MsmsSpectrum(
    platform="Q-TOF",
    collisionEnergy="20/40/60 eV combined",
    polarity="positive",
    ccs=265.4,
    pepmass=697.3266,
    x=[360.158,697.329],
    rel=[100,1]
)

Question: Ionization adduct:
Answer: [2M+Na]+
Question: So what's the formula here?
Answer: C21H23NO3
Question: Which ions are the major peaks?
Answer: 360.158 C21H23NNaO3+
